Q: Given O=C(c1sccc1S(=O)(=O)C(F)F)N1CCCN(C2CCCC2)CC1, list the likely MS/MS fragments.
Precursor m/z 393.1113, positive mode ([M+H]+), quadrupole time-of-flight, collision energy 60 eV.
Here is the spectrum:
Large (> 30 %): 174.952 / 176.948
Medium (5–30 %): 82.066 / 86.991 / 109.983 / 110.990 / 130.962 / 224.949
